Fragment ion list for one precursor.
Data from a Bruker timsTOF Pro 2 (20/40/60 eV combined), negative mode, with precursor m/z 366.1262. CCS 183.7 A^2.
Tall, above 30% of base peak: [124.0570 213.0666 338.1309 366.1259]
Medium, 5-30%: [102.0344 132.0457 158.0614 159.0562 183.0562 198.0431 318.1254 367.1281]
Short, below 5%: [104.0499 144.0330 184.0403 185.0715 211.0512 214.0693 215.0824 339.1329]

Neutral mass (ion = [M-H]-): 366.1262 + 1.0073 = 367.1335 Da.
formula_candidates=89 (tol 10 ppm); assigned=C20H18FN3O3; error=+0.7 ppm; rdbe=13
Product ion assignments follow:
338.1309 C19H17FN3O2-, loss of carbon monoxide (CO)
213.0666 C12H9N2O2-, loss of C8H8FNO
198.0431 C11H6N2O2-, loss of C9H11FNO
183.0562 C11H7N2O-, loss of C9H10FNO2
159.0562 C9H7N2O-, loss of C11H10FNO2
158.0614 C10H8NO-, loss of C10H9FN2O2
132.0457 C8H6NO-, loss of C12H11FN2O2
124.0570 C7H7FN-, loss of C13H10N2O3
102.0344 C7H4N-, loss of C13H13FN2O3
Cleavage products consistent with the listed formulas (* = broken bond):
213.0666 *C12CCC(=O)N1c1ccccc1C(=O)N2C
198.0431 *N1C(=O)c2ccccc2N2C(=O)CCC12*
124.0570 *Nc1cc(C)ccc1F
102.0344 *Nc1cc(C)ccc1*
Solution: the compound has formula C20H18FN3O3 and SMILES Cc1ccc(F)c(NC(=O)C23CCC(=O)N2c2ccccc2C(=O)N3C)c1.
